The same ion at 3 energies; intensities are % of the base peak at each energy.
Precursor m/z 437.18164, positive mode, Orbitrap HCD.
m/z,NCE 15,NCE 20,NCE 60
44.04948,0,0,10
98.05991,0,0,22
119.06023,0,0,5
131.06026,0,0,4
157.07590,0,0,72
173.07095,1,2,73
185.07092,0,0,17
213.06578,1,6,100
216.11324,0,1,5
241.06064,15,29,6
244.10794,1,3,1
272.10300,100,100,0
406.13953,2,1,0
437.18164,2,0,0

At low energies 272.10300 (C14H14N3O3+) dominates the spectrum; 213.06578 (C12H9N2O2+) does so at high energies.
ADDUCT: [M+H]+
FORMULA: C23H24N4O5
SMILES: CCOC(=O)c1cccc(NC(=O)Cn2c(=O)c(CCC(=O)NC)nc3ccccc32)c1
NAME: ETHYL 3-(2-{3-[2-(METHYLCARBAMOYL)ETHYL]-2-OXO-1,2-DIHYDROQUINOXALIN-1-YL}ACETAMIDO)BENZOATE
